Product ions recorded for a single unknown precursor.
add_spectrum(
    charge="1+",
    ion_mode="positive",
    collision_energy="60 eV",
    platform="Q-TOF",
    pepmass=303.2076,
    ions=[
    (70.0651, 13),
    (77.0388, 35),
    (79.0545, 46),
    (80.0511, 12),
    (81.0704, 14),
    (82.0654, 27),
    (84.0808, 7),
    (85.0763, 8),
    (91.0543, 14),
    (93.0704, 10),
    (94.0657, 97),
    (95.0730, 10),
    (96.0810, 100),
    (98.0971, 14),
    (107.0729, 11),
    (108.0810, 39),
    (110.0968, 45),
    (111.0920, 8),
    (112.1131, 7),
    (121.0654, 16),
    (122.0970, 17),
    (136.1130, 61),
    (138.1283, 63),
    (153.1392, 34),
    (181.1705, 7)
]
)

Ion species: [M+H]+
So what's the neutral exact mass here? 302.1994
Best-matching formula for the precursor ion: C18H27N2O2+
Fragment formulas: 138.1283 C9H16N+; 136.1130 C9H14N+; 110.0968 C7H12N+; 108.0810 C7H10N+; 96.0810 C6H10N+; 94.0657 C6H8N+; 79.0545 C6H7+; 77.0388 C6H5+
Which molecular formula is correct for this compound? C18H26N2O2
How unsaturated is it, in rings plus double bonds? 7
What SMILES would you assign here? CC(Oc1ccccc1)C(=O)NC1CC2CCCC(C1)N2C
